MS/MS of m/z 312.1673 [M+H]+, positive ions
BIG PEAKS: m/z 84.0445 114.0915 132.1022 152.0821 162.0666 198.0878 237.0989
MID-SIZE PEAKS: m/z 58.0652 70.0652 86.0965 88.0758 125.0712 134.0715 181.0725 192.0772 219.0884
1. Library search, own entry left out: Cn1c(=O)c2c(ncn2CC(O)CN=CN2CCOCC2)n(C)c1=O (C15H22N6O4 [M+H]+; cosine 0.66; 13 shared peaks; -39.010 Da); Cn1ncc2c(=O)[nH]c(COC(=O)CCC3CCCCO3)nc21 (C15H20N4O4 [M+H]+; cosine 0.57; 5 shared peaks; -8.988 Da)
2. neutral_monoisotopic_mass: 311.1594
3. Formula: C13H21N5O4
4. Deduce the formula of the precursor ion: C13H22N5O4+
5. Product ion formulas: 132.1022 C6H14NO2+; 114.0915 C6H12NO+; 84.0445 C4H6NO+
6. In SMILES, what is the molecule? CN(CCO)CC(O)Cn1cnc2c1c(=O)n(C)c(=O)n2C
7. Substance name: Xanthinol
8. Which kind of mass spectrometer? Orbitrap ID-X
9. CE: NCE 45%
